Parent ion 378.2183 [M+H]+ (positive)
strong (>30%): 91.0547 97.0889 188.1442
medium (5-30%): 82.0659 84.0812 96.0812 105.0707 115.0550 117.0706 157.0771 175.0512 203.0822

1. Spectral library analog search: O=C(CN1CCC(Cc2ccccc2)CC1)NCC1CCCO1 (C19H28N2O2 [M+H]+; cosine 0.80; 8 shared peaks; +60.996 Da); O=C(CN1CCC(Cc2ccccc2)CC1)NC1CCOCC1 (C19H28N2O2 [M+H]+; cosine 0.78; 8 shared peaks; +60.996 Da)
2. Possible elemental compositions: C16H32F4NO2P (+0.9 ppm), C11H30F2N7O3P (-1.5 ppm), C23H27N3O2 (+1.8 ppm), C13H25F2N9O2 (+2.9 ppm), C16H32FN5S2 (+7.2 ppm); 43 CHNOPSFCl formulas within 10 ppm
3. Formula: C23H27N3O2
4. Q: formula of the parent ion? C23H28N3O2+
5. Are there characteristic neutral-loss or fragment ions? 91.0547 = benzyl/tropylium; 84.0812 = tetrahydropyridinium (piperidine type)
6. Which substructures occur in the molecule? carboxylic acid; tertiary amine; benzene ring; piperidine; imidazole
7. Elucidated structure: CCn1c(CN2CCCC(Cc3ccccc3)C2)nc2cc(C(=O)O)ccc21
8. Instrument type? Bruker timsTOF Pro 2
9. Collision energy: 60 eV
10. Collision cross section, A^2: 192.4
